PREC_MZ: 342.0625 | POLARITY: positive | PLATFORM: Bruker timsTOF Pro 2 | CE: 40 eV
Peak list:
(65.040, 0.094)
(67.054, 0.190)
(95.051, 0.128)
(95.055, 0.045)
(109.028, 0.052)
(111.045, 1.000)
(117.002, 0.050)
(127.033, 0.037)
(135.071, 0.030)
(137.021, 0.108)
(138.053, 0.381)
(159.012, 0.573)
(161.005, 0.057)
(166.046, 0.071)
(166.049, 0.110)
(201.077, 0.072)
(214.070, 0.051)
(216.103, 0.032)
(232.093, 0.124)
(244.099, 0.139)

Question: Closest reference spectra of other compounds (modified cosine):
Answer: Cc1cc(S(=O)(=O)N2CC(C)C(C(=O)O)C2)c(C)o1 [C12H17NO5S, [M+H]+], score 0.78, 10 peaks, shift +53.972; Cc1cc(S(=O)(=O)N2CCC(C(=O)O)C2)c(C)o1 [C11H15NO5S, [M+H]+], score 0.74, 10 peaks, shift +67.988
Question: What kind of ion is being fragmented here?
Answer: [M+H]+
Question: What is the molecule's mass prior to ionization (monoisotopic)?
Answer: 341.0545
Question: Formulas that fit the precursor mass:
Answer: C12H14F3NO5S (+2.2 ppm), C15H11ClF3N3O (+2.8 ppm), C10H11N7O5S (+2.9 ppm), C7H15ClF3N5O3S (+4.7 ppm); 99 CHNOPSFCl formulas within 10 ppm
Question: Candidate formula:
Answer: C12H14F3NO5S
Question: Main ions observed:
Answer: 138.053 C5H7F3N+; 137.021 C5H4F3O+; 67.054 C5H7+
Question: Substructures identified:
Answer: carboxylic acid, sulfonamide, pyrrolidine, furan, trifluoromethyl
Question: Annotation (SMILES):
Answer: Cc1cc(S(=O)(=O)N2CC(C(=O)O)C(C(F)(F)F)C2)c(C)o1
